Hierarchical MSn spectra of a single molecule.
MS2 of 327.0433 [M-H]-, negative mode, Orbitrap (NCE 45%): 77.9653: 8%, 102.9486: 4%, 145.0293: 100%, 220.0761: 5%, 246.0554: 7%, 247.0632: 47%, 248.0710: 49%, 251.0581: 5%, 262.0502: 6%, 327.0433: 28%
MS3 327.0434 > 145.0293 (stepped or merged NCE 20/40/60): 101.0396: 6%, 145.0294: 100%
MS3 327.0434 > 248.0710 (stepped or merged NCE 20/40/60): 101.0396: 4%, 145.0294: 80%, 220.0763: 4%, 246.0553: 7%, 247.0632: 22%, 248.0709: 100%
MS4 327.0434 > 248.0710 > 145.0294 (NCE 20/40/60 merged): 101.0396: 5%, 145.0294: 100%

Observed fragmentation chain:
C16H11N2O4S- -(HNO2S)-> C16H10NO2-
Which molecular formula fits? C16H12N2O4S. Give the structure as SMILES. NS(=O)(=O)c1ccc(NC2=CC(=O)c3ccccc3C2=O)cc1.
